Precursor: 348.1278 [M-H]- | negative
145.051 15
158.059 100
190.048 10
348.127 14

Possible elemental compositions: C18H23NO4S (+0.9 ppm), C13H21ClF5N3 (+1.9 ppm), C19H19N5S (-3.0 ppm); 32 CHNOPSFCl formulas within 5 ppm. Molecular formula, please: C19H19N5S. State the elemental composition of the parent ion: C19H18N5S-. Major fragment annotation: 158.059 C8H6N4-, 145.051 C7H5N4-. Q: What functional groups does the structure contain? tertiary amine; benzene ring; pyridine; thiophene; pyrimidine. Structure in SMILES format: CN(C)C(CNc1ncnc2cnccc12)c1csc2ccccc12. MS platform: Orbitrap ID-X. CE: 30% (normalized).
